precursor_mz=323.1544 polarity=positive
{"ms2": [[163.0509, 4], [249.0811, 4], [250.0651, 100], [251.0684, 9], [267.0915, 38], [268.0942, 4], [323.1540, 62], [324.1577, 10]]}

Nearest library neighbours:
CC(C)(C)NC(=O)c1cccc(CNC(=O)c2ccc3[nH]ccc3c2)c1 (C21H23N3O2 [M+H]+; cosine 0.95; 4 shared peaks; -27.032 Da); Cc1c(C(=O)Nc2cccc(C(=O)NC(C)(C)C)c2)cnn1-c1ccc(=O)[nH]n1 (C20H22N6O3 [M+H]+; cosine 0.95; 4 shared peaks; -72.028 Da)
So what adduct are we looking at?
[M+H]+
Which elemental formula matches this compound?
C15H22N4O2S
MS2 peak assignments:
267.0915 C11H15N4O2S+, 250.0651 C11H12N3O2S+, 249.0811 C11H13N4OS+
Annotated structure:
CCn1c(SCC(=O)NC(C)(C)C)nnc1-c1ccoc1C
Identified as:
N-tert-butyl-2-{[4-ethyl-5-(2-methylfuran-3-yl)-4H-1,2,4-triazol-3-yl]sulfanyl}acetamide
MS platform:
Bruker timsTOF Pro 2
CE:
20 eV
CCS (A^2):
180.1
